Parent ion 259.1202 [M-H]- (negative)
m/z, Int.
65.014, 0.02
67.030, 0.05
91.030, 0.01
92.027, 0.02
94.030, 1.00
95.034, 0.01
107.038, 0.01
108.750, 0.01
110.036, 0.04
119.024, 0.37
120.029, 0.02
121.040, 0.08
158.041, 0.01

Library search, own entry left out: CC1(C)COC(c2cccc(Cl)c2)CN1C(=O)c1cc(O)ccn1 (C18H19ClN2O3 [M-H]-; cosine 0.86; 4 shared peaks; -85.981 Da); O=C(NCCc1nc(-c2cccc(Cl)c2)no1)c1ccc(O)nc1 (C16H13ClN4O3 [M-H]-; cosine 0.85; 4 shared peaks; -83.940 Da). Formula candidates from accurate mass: C13H16N4O2 (+0.6 ppm), C13H24OS2 (+2.4 ppm), C10H20ClF3N2 (+2.9 ppm), C8H19F3N4S (-3.0 ppm); 12 CHNOPSFCl formulas within 10 ppm. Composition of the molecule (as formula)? C13H16N4O2. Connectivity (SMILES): CC(C)Oc1ncccc1CNC(=O)c1cc[nH]n1. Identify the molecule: N-{[2-(propan-2-yloxy)pyridin-3-yl]methyl}-1H-pyrazole-3-carboxamide. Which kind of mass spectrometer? Bruker timsTOF Pro 2. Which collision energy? 60 eV. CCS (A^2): 168.0.
